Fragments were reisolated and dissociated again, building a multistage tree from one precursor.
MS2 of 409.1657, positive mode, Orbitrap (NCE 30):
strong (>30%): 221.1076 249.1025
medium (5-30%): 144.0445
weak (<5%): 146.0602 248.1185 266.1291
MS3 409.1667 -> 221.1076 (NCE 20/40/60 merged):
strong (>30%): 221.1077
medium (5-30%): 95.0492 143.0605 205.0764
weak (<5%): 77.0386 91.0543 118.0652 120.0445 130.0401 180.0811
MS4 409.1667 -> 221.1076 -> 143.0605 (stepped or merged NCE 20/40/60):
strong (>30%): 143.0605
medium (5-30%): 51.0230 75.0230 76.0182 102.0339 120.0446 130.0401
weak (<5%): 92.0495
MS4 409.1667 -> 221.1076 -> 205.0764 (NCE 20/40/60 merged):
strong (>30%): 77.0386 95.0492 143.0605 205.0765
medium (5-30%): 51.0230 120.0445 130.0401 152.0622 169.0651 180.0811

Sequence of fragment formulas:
C25H21N4O2+ -(C10H8N2O2)-> C15H13N2+ -(C6H6)-> C9H7N2+
C25H21N4O2+ -(C10H8N2O2)-> C15H13N2+ -(CH4)-> C14H9N2+
1. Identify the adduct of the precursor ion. [M+H]+
2. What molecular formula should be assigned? C25H20N4O2
3. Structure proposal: CN1C(=O)C(NC(=O)c2cc3ccccc3[nH]2)N=C(c2ccccc2)c2ccccc21
4. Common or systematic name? Devazepide
